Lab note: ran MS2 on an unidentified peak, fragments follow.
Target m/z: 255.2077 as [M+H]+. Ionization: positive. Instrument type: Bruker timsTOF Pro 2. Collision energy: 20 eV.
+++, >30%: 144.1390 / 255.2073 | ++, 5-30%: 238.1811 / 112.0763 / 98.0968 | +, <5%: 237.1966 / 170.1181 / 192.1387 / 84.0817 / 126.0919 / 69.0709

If [M+H]+ is correct, the neutral compound is 255.2077 - 1.0073 = 254.2004 Da.
Got 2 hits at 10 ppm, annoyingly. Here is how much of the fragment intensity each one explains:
C14H26N2O2 +3.9 ppm, 98%
C7H23FN8O +10.0 ppm, 3%
No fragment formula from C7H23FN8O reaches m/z 144.1390, yet C14H26N2O2 explains it as C8H18NO+.
Of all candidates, C14H26N2O2 explains the product ions best (+3.9 ppm, RDBE 3).
Explained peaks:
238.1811 C14H24NO2+, loss of ammonia (H3N)
237.1966 C14H25N2O+, loss of water (H2O)
144.1390 C8H18NO+, loss of C6H9NO
112.0763 C6H10NO+, loss of C8H17NO
98.0968 C6H12N+, loss of C8H15NO2
Assigned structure CCOCC1CCCN(C(=O)C2CCCC2N)C1; molecular formula C14H26N2O2.
Stereochemistry: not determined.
